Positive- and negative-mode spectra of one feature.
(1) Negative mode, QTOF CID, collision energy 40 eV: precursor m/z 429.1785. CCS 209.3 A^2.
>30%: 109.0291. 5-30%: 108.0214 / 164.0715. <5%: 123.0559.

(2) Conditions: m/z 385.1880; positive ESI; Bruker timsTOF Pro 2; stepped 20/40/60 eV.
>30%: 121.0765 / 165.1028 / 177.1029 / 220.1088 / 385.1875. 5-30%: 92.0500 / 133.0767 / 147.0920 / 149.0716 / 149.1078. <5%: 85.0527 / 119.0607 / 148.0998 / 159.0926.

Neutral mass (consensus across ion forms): 384.1803 from 429.1785 as [M+HCOO]-, 384.1807 from 385.1880 as [M+H]+
Question: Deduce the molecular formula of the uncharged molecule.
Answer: C20H24N4O4
Question: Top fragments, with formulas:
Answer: from the [M+HCOO]- precursor, 164.0715 C9H10NO2-, 109.0291 C6H5O2-
Question: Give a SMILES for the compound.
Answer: O=C(NCc1cccnc1N1CCOCC1)NCC1COc2ccccc2O1
